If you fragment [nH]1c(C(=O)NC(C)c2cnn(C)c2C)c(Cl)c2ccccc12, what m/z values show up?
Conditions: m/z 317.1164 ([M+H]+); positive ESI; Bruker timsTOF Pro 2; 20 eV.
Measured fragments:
- dominant: 123.0927 [C7H11N2+]	317.1171 [C16H18ClN4O+]
- intermediate: 97.0775 [C5H9N2+]	178.0066 [C9H5ClNO+]	221.0486 [C11H10ClN2O+]
